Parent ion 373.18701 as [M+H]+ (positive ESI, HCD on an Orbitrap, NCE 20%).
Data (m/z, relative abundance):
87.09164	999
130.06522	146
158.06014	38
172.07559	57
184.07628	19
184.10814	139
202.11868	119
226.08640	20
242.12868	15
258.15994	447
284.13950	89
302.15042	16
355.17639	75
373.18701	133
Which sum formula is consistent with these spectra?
C19H24N4O4
Substance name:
N-({4-[3-(1H-indol-3-yl)propanoyl]piperazin-1-yl}carbonyl)-beta-alanine
Predicted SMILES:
C(CC(=O)O)NC(=O)N1CCN(C(=O)CCc2c[nH]c3ccccc23)CC1
